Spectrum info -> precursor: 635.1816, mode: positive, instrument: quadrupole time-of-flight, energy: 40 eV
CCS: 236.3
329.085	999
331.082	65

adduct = [2M+Na]+
formula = C14H15FN4OS
